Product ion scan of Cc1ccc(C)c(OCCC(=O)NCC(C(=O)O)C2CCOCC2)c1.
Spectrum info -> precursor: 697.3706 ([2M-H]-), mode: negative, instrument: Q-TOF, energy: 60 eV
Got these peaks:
above 30% of base peak: m/z 121.066 [C8H9O-] 226.110 [C11H16NO4-]
5-30%: m/z 70.030 [C3H4NO-] 348.181 [C19H26NO5-]
below 5%: m/z 172.097 [C8H14NO3-] 192.103 [C11H14NO2-]
Collision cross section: 262.3
